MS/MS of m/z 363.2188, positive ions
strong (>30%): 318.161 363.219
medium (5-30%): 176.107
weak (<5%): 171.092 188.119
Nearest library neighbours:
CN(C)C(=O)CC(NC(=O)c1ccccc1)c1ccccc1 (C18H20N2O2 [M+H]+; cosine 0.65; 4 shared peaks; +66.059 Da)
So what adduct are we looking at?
[M+H]+
What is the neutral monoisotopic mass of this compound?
362.2107
Deduce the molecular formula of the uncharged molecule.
C22H26N4O
Deduced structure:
c1(-c2cnn(C)c2)cccc(CNC(C)c2ccc(C(=O)N(C)C)cc2)c1
Instrument:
Bruker timsTOF Pro 2
CE:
20 eV
CCS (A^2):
185.8
